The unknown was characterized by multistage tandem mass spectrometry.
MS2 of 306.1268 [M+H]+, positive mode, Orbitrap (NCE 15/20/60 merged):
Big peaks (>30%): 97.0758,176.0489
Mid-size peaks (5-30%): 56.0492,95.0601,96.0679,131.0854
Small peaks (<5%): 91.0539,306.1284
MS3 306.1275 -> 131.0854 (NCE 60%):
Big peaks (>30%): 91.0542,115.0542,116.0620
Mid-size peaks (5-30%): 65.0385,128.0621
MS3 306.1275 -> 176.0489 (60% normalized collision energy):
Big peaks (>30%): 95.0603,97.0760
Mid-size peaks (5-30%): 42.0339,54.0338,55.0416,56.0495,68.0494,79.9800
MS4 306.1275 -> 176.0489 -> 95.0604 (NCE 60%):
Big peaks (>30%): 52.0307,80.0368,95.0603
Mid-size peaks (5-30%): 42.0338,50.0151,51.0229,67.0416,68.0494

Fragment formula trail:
C15H20N3O2S+ -(C5H9N3O2S)-> C10H11+
C15H20N3O2S+ -(C10H10)-> C5H10N3O2S+ -(H3NO2S)-> C5H7N2+
formula	C15H19N3O2S
smiles	C1Cc2cc(C)ccc2C1NS(=O)(=O)c1c(C)cnn1C
